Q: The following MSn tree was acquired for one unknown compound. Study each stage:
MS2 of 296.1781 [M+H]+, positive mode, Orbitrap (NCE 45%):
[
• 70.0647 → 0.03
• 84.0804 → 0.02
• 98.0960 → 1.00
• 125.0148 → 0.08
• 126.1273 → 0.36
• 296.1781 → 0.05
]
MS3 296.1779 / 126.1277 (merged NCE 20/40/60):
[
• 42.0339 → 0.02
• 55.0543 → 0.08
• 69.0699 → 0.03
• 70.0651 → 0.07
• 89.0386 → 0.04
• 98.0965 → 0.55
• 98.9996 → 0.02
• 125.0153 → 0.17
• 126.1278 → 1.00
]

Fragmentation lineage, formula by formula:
C17H27ClNO+, minus C9H11ClO gives C8H16N+
Formula: C17H26ClNO
Name: Pitolisant
Smiles: Clc1ccc(CCCOCCCN2CCCCC2)cc1
